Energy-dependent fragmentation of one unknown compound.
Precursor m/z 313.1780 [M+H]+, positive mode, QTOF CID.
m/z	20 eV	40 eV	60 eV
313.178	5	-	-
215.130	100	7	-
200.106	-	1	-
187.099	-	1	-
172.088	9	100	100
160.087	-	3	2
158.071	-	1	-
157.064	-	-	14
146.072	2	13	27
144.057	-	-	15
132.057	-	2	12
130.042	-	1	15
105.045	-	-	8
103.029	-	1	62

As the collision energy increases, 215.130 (C12H15N4+) gives way to 172.088 (C10H10N3+) as the dominant ion.
1. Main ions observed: 215.130 C12H15N4+, 172.088 C10H10N3+, 146.072 C8H8N3+, 144.057 C8H6N3+, 132.057 C7H6N3+, 103.029 C6H3N2+
2. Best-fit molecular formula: C16H20N6O
3. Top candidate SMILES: CCc1nnc(CN2CCCN(c3ncccc3C#N)CC2)o1
